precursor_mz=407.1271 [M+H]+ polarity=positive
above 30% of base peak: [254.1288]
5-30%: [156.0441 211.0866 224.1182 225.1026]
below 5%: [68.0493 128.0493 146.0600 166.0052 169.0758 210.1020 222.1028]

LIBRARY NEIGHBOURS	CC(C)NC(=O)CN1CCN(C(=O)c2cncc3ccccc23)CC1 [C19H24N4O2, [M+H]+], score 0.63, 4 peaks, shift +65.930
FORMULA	C22H19ClN4O2
SMILES	c1(Cl)ccc2onc(CN3CC(N(C)C(=O)c4ccc5ncccc5c4)C3)c2c1
INSTRUMENT	Orbitrap ID-X
COLLISION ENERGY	NCE 60
